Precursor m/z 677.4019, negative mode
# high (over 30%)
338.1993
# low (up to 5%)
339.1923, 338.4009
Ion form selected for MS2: [2M-H]-
Mass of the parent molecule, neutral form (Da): 339.2059
Provide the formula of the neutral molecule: C19H25N5O
What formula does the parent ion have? C38H49N10O2-
Instrument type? Bruker timsTOF Pro 2
CE: 20 eV
